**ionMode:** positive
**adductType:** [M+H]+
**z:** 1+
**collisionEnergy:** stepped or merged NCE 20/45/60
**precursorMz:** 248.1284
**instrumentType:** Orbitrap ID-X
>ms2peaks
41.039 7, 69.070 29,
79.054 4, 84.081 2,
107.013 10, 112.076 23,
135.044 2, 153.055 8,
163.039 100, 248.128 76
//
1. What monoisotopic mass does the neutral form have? 247.1208
2. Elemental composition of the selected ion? C14H18NO3+
3. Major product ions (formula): 163.039 C9H7O3+; 112.076 C6H10NO+; 107.013 C6H3O2+; 79.054 C6H7+; 69.070 C5H9+; 41.039 C3H5+
4. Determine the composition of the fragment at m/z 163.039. C9H7O3+
5. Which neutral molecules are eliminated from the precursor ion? C5H11N (piperidine) to 163.039
6. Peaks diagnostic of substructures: 84.081 = tetrahydropyridinium (piperidine type)
7. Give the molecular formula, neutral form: C14H17NO3
8. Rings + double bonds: 7
9. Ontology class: Organoheterocyclic compounds > Piperidines > N-acylpiperidines
10. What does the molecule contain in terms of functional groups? amide; benzene ring; piperidine
11. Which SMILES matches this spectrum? O=C(c1ccc2c(c1)OCCO2)N1CCCCC1
